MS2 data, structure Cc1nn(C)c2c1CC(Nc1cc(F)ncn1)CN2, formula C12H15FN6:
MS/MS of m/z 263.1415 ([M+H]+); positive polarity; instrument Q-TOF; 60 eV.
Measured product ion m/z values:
moz <- c(77.0395, 78.0348, 79.0425, 80.0504, 83.0615, 92.0502, 95.0612, 106.0660, 107.0612, 109.0769, 118.0531, 121.0771, 124.0882, 134.0724, 138.0469, 150.1032)
i <- c(14, 18, 17, 30, 25, 15, 15, 49, 25, 23, 26, 14, 26, 100, 29, 24)
label <- c(NA, "C5H4N+", NA, "C5H6N+", NA, "C6H6N+", "C5H7N2+", "C7H8N+", "C6H7N2+", "C6H9N2+", NA, "C7H9N2+", "C6H10N3+", "C7H8N3+", "C6H5FN3+", "C8H12N3+")
